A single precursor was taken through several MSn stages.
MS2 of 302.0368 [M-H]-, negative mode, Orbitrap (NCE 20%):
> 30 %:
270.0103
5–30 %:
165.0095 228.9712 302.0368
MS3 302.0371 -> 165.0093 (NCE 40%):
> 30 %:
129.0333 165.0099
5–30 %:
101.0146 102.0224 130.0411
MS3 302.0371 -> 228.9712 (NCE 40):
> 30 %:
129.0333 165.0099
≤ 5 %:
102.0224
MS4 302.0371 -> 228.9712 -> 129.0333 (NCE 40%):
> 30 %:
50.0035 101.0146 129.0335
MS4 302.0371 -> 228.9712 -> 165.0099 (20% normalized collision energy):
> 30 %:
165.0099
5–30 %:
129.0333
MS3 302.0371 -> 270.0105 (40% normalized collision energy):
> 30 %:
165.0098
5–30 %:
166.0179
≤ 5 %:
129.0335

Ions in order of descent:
C11H13ClN3O3S- -(CH4O)-> C10H9ClN3O2S-
Question: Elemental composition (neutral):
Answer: C11H14ClN3O3S
Question: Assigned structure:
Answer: COC(C)CS(=O)(=O)Nc1cc(Cl)cc2cn[nH]c12
